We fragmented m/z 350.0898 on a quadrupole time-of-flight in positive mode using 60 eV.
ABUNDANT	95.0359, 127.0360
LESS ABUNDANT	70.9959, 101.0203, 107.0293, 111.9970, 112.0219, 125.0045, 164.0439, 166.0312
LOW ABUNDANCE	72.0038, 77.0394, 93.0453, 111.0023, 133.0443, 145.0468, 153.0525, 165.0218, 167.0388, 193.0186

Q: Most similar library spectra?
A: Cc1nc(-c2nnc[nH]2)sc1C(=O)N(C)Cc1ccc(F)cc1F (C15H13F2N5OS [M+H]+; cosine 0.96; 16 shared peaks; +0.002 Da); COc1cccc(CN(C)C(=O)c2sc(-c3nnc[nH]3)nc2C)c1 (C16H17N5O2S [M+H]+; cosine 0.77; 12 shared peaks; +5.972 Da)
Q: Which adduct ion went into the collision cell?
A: [M+H]+
Q: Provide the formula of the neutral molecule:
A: C15H13F2N5OS
Q: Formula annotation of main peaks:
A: 193.0186 C7H5N4OS+; 167.0388 C6H7N4S+; 127.0360 C7H5F2+; 107.0293 C7H4F+
Q: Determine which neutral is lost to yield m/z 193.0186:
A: C8H9F2N
Q: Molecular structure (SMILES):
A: Cc1nc(-c2nnc[nH]2)sc1C(=O)N(C)Cc1ccc(F)c(F)c1
